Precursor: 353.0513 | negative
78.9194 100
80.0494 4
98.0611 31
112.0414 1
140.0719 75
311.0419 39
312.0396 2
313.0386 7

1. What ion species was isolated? [M-H]-
2. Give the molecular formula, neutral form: C15H19BrN2O3
3. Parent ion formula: C15H18BrN2O3-
4. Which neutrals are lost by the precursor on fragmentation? C2H2O (ketene) to 311.0419
5. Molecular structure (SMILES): OC1(C(=O)NCc2cccc(Br)c2)CCCN(C(C)=O)C1
6. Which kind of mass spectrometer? Bruker timsTOF Pro 2
7. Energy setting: 40 eV
8. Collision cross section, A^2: 177.8
